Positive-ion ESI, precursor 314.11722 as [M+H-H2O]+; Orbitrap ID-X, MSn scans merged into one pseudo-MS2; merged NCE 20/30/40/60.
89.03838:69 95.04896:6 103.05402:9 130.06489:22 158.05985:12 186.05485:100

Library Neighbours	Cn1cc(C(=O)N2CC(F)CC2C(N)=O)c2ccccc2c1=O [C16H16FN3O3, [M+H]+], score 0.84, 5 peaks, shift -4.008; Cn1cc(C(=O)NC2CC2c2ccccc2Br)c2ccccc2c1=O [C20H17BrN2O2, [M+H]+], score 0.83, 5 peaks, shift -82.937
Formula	C21H17NO3
Fragments	186.05485 C11H8NO2+; 158.05985 C10H8NO+; 130.06489 C9H8N+; 103.05402 C8H7+; 89.03838 C7H5+
Rdbe	14
Smiles	CN1C(=O)C(O)(CC(=O)c2cccc3ccccc23)c2ccccc21
